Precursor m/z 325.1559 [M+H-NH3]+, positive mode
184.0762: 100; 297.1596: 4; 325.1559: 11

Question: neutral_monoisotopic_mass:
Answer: 341.1739
Question: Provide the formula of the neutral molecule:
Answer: C19H23N3O3
Question: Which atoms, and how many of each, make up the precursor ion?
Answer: C19H21N2O3+
Question: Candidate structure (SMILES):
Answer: Cn1c(C(=O)NCC2(C(N)=O)CCOCC2)ccc1-c1ccccc1
Question: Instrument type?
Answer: Bruker timsTOF Pro 2
Question: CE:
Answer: 20 eV
Question: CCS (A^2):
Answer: 179.9
